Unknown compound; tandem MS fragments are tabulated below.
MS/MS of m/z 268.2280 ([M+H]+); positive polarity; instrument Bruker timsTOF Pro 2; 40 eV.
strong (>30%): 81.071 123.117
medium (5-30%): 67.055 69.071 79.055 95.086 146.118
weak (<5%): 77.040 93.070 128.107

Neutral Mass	267.2198
Precursor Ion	C16H30NO2+
Formula	C16H29NO2
Rdbe	3
Smiles	CC1(C)C2CCCC2C1NCC(CO)C1CCOC1
